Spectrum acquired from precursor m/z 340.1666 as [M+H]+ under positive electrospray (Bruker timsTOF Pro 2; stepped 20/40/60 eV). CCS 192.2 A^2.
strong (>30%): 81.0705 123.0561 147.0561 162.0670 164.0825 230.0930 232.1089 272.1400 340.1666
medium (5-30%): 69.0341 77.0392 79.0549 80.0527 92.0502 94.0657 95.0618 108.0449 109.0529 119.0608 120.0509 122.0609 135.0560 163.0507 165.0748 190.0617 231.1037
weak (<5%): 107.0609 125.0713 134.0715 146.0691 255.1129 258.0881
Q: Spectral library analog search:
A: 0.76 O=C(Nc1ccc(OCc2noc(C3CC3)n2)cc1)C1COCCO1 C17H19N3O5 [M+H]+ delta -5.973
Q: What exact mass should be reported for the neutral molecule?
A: 339.1583
Q: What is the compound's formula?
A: C19H21N3O3
Q: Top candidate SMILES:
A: O=C(Nc1ccc(OCc2noc(C3CC3)n2)cc1)C1CC=CCC1
